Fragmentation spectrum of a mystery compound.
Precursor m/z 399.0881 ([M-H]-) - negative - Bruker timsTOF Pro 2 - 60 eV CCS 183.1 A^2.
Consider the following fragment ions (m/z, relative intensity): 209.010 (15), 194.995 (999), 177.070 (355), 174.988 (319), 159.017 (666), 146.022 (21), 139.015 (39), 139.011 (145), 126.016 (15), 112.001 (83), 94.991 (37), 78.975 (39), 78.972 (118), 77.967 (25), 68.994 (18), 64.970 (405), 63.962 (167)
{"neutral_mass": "400.0948", "precursor_ion": "C14H19ClF3N4O2S-", "fragments": "194.995 C6H3ClF3N2-; 177.070 C6H13N2O2S-; 174.988 C6H2ClF2N2-; 159.017 C6H2F3N2-; 64.970 HO2S-", "formula": "C14H20ClF3N4O2S", "rdbe": "5", "groups": "aniline nitrogen; sulfonamide; pyridine; trifluoromethyl; aryl chloride", "smiles": "O=S(=O)(NCCNc1ncc(C(F)(F)F)cc1Cl)N1CCCCCC1"}
